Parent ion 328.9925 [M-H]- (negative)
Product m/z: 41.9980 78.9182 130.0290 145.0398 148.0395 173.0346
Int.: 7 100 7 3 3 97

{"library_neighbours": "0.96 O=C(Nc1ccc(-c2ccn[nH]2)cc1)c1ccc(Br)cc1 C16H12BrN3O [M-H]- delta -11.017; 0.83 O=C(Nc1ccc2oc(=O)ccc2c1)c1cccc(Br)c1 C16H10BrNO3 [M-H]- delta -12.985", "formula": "C15H11BrN2O2", "smiles": "O=C1Cc2cc(NC(=O)c3ccc(Br)cc3)ccc2N1", "instrument": "Orbitrap ID-X", "collision_energy": "60% (normalized)"}
